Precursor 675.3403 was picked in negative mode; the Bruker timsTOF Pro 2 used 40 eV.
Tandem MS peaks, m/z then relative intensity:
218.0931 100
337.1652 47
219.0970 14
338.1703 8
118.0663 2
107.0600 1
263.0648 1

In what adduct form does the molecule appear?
[2M-H]-
Predicted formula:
C19H22N4O2
Best-matching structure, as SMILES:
O=C(NCCCC(=O)N1CCc2ccccc21)c1cc(C2CC2)[nH]n1
